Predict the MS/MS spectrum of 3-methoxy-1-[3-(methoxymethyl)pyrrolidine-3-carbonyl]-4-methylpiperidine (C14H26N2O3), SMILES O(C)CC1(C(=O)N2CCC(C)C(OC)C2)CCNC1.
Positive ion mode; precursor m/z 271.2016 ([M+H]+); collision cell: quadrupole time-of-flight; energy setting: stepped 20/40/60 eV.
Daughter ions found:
strong (>30%): 110.060 [C6H8NO+] 142.123 [C8H16NO+] 271.202 [C14H27N2O3+]
medium (5-30%): 130.123 [C7H16NO+] 239.176 [C13H23N2O2+] 83.050 [C5H7O+] 98.097 [C6H12N+] 142.087 [C7H12NO2+]
